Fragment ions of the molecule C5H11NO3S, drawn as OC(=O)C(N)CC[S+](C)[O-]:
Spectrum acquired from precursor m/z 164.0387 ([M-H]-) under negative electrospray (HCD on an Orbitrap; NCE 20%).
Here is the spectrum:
48.9748;0.11|60.9749;0.14|62.9905;0.32|63.9620;0.64|72.0086;0.16|76.9698;0.65|77.9776;0.19|79.9569;0.75|80.9649;0.07|100.0400;1.00|149.0149;0.16|164.0383;0.67
